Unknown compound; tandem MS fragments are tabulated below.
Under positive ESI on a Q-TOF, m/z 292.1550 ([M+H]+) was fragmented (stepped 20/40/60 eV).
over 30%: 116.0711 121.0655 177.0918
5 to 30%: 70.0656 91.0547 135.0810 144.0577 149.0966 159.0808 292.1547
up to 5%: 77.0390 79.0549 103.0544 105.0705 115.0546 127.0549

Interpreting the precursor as [M+H]+ gives M = 292.1550 - 1.0073, i.e. 291.1477 Da.
Of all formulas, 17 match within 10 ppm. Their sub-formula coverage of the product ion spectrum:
C16H21NO4 +2.3 ppm, 100%
C10H22N5O3P +5.8 ppm, 97%
C9H18FN7O3 +7.6 ppm, 98%
Fragment-based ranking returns C16H21NO4; error = +2.3 ppm, RDBE = 7.
Taking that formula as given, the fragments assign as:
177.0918 C11H13O2+, loss of C5H9NO2
159.0808 C11H11O+, loss of C5H11NO3
144.0577 C10H8O+, loss of C6H14NO3
135.0810 C9H11O+, loss of C7H11NO3
121.0655 C8H9O+, loss of C8H13NO3; methoxybenzyl
116.0711 C5H10NO2+, loss of C11H12O2
70.0656 C4H8N+, loss of C12H14O4; pyrrolinium (proline/pyrrolidine immonium)
Substructures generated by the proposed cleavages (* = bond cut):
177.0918 *C(=O)CCCc1ccc(OC)cc1
144.0577 *C(=O)CCCc1ccc(*)cc1
135.0810 *CCc1ccc(OC)cc1
121.0655 *Cc1ccc(OC)cc1
The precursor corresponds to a C16H21NO4 species with structure COc1ccc(CCCC(=O)N2CCCC2C(=O)O)cc1.
